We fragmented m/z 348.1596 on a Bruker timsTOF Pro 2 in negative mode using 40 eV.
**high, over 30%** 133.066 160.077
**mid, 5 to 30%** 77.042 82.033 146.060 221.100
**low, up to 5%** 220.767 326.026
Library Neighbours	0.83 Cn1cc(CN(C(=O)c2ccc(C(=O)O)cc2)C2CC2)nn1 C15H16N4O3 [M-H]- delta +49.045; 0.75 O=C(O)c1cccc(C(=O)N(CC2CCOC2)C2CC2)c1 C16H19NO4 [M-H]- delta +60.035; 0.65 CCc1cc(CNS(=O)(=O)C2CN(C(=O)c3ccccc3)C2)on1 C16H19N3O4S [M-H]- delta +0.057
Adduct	[M-H]-
Neutral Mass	349.1678
Candidate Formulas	C22H23NO3 (-2.6 ppm), C13H25FN5O3P (-2.9 ppm), C12H24ClF4N5 (+3.6 ppm), C9H22F3N7O4 (-4.8 ppm), C14H28ClN5OS (-9.8 ppm); 49 CHNOPSFCl formulas within 10 ppm
Formula	C22H23NO3
Precursor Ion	C22H22NO3-
Smiles	C1(N(C(=O)c2ccc(C(=O)O)cc2)C2CC2)CC(c2ccccc2C)C1
